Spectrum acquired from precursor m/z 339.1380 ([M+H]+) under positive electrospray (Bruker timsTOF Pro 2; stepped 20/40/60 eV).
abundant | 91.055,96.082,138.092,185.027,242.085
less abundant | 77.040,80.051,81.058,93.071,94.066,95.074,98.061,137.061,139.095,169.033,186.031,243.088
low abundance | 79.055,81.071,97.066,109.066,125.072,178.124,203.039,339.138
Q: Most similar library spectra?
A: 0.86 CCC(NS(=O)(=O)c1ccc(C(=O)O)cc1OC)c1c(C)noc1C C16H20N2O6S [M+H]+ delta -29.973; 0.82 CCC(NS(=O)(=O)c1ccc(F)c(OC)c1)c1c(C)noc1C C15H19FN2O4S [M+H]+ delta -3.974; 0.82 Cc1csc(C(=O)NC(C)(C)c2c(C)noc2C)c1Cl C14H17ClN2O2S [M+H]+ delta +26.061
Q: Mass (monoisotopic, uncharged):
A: 338.1300
Q: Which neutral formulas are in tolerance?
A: C13H23FN2O5S (-1.3 ppm), C16H22N2O4S (+2.1 ppm), C15H24ClFO5 (+3.2 ppm), C17H15FN6O (+4.7 ppm); 67 CHNOPSFCl formulas within 10 ppm
Q: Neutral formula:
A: C16H22N2O4S
Q: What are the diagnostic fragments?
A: 77.040 = phenyl
Q: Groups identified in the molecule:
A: methoxy; sulfonamide; benzene ring
Q: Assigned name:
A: N-[1-(3,5-dimethyl-1,2-oxazol-4-yl)propyl]-2-methoxy-5-methylbenzene-1-sulfonamide
Q: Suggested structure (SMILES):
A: CCC(NS(=O)(=O)c1cc(C)ccc1OC)c1c(C)noc1C
